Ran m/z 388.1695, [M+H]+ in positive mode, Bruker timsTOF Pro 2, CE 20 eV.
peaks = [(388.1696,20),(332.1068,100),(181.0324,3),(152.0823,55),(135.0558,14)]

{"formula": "C20H25N3O3S", "groups": "amide, sulfone, benzene ring, pyrazole", "smiles": "CC(C)(C)n1nc(C(=O)NC2CCS(=O)(=O)c3ccccc32)cc1C1CC1"}
